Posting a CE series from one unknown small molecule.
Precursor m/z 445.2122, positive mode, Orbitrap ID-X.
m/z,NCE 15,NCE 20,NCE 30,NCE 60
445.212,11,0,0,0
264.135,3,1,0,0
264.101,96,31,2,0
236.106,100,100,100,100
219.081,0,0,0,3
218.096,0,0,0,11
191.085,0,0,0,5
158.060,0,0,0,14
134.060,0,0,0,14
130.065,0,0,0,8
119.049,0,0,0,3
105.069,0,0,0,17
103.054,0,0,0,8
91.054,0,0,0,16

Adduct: [M+H]+
Fragments: 264.101 C17H14NO2+, 236.106 C16H14NO+, 218.096 C16H12N+, 158.060 C10H8NO+, 134.060 C8H8NO+, 105.069 C8H9+, 91.054 C7H7+
Formula: C27H28N2O4
Class: Organic acids and derivatives > Carboxylic acids and derivatives
Smiles: COc1ccc(CCNC(=O)C(Cc2ccccc2)N2Cc3ccccc3C2=O)cc1OC
